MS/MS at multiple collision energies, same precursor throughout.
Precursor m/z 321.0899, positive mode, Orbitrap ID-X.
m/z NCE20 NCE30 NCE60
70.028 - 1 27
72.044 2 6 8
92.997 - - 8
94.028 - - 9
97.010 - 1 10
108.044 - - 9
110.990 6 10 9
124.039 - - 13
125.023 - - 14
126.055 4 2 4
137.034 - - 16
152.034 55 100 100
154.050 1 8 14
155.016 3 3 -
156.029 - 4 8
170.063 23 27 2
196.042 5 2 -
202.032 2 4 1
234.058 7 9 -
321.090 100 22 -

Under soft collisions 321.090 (C15H17N2O4S+) leads; under hard collisions 152.034 (C7H6NO3+) leads.
Ion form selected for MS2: [M+H]+
Determine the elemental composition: C15H16N2O4S
Output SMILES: c1[nH]c(=O)cc(OC)c1C(=O)N1CCOC(c2ccsc2)C1
